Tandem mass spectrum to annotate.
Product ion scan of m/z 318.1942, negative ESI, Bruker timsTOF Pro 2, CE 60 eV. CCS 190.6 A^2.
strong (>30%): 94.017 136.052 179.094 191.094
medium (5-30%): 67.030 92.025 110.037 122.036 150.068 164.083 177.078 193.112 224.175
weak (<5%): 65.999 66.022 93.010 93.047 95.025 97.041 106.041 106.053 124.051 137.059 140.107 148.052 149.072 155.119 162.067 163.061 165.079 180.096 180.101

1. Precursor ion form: [M-H]-
2. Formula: C16H25N5O2
3. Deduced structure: O=C(CN1CCN(C(=O)c2cn[nH]c2)CC1)NC1CCCCC1
